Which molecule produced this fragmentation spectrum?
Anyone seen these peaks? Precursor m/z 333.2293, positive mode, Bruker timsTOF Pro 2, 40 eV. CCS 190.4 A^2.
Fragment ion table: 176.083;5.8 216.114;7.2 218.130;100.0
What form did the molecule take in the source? [M+H]+. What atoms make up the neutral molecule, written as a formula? C18H28N4O2. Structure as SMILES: C1(C)COC(C)CN1C(=O)NCc1cc(C)nc(N2CCCC2)c1. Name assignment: 2,5-dimethyl-N-{[2-methyl-6-(pyrrolidin-1-yl)pyridin-4-yl]methyl}morpholine-4-carboxamide.
